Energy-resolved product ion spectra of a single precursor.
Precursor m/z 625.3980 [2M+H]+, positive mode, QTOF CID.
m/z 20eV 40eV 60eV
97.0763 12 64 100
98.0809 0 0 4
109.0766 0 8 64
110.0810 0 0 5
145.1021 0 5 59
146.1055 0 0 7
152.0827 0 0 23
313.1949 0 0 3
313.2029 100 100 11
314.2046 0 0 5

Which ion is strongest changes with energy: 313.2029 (C18H25N4O+) at the low end, 97.0763 (C5H9N2+) at the high end.
formula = C18H24N4O
smiles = Cc1ccc2c(c1)C(NC(=O)NCc1cnn(C)c1C)C(C)C2
